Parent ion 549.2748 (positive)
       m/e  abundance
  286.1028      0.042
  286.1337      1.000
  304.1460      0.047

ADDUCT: [2M+Na]+
NEUTRAL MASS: 263.1422
FORMULA: C17H17N3
INSTRUMENT: Bruker timsTOF Pro 2
COLLISION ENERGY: 20/40/60 eV combined
CCS: 275.9
